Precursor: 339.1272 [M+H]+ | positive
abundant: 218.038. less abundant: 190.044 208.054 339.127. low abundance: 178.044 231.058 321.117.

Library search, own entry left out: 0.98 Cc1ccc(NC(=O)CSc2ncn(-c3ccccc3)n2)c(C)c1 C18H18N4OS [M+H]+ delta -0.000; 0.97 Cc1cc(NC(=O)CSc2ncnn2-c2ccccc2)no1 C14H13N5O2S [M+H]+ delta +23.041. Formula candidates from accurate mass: C10H19F5N4OS (-0.1 ppm), C18H18N4OS (-0.6 ppm), C10H22N6O3S2 (+1.3 ppm), C13H18F4N4S (+3.2 ppm); 36 CHNOPSFCl formulas within 5 ppm. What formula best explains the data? C18H18N4OS. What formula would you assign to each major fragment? 321.117 C18H17N4S+; 218.038 C10H8N3OS+; 190.044 C9H8N3S+; 178.044 C8H8N3S+. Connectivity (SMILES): CCc1cccc(NC(=O)CSc2ncnn2-c2ccccc2)c1. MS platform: Orbitrap ID-X. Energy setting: NCE 20%.
